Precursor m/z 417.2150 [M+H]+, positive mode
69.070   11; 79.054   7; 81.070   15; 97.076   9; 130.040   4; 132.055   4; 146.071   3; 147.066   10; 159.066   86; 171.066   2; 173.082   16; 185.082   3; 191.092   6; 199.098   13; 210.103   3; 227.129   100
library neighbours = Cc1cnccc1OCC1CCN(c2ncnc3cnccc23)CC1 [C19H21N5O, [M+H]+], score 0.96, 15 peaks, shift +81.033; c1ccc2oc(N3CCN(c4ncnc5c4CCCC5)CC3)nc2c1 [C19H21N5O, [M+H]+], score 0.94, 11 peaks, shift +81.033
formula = C22H24N8O
fragments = 227.129 C13H15N4+, 199.098 C11H11N4+, 173.082 C9H9N4+, 159.066 C8H7N4+, 147.066 C7H7N4+, 97.076 C5H9N2+, 81.070 C6H9+, 69.070 C5H9+
groups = pyridine; piperidine; pyrazole; pyrimidine
smiles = Cc1cc(C)n(-c2cc(OCC3CCN(c4ncnc5cnccc45)CC3)ncn2)n1
instrument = Orbitrap ID-X
collision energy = 60% (normalized)
